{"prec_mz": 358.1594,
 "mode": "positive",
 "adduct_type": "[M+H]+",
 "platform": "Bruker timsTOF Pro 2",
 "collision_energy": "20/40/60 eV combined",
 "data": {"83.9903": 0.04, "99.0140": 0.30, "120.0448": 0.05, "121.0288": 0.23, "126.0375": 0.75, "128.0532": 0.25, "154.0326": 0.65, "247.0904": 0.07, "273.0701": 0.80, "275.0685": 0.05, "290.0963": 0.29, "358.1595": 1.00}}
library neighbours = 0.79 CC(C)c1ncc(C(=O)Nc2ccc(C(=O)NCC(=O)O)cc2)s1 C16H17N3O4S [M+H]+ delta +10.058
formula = C19H23N3O2S
fragments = 273.0701 C14H13N2O2S+, 154.0326 C7H8NOS+, 126.0375 C6H8NS+
smiles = CCCc1ncc(C(=O)Nc2ccc(C(=O)NC3CCCC3)cc2)s1
name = N-[4-(cyclopentylcarbamoyl)phenyl]-2-propyl-1,3-thiazole-5-carboxamide
